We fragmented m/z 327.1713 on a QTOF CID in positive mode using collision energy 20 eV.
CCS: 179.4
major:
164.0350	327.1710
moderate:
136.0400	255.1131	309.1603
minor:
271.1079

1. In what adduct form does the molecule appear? [M+H]+
2. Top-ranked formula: C19H22N2O3
3. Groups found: amide, benzene ring, pyridine
4. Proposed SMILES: Cc1ccc(N(CC(C)C)C(=O)c2ccc3c(n2)OCCO3)cc1
